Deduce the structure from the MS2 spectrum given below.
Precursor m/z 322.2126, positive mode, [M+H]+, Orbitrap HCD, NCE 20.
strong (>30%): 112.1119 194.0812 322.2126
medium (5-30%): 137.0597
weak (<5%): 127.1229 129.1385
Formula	C17H27N3O3
Smiles	CCN1CCCC1CNCc1ccc(OCC(N)=O)c(OC)c1
